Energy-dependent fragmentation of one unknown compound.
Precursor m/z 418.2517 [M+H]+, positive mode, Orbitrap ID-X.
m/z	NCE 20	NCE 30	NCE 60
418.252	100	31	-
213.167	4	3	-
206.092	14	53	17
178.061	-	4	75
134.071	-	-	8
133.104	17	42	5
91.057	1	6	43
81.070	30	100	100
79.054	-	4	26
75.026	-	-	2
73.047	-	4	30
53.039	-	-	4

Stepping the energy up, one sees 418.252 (C22H36N3O3Si+) lose its lead to 81.070 (C6H9+).
{"fragments": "206.092 C10H12N3O2+; 178.061 C8H8N3O2+; 133.104 C6H17OSi+; 81.070 C6H9+; 79.054 C6H7+; 73.047 C3H9Si+", "formula": "C22H35N3O3Si", "smiles": "CCOC(=O)c1ccc2c(c1)nc(N)n2C1CCC(O[Si](C)(C)C(C)(C)C)CC1"}
